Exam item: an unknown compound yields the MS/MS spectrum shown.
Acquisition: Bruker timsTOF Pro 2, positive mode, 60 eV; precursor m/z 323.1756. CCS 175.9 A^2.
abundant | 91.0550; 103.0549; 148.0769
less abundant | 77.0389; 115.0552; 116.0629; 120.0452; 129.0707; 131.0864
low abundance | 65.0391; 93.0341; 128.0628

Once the [M+H]+ adduct is accounted for, M = 323.1756 - 1.0073 = 322.1683 Da.
Mass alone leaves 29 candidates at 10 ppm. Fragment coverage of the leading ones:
C20H22N2O2 +0.6 ppm, 100%
C17H23FN2O3 -2.9 ppm, 100%
C13H19FN8O +5.4 ppm, 100%
C17H26N2O2S -9.9 ppm, 100%
Coverage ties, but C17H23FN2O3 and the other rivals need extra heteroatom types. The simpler C20H22N2O2 is right (+0.6 ppm; RDBE 11).
The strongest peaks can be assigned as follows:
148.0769 C9H10NO+, loss of C11H13NO
131.0864 C10H11+, loss of C10H12N2O2
120.0452 C7H6NO+, loss of C13H17NO
116.0629 C9H8+, loss of C11H15N2O2
103.0549 C8H7+, loss of C12H16N2O2
91.0550 C7H7+, loss of C13H16N2O2
77.0389 C6H5+, loss of C14H18N2O2; phenyl
Q: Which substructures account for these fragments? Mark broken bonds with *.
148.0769 *CN1CCOc2ccccc21
131.0864 *C1(c2ccccc2)CCC1
77.0389 *c1ccccc1
The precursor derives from 2-(3,4-dihydro-2H-1,4-benzoxazin-4-yl)-N-(1-phenylcyclobutyl)acetamide (C20H22N2O2), SMILES O=C(CN1CCOc2ccccc21)NC1(c2ccccc2)CCC1.
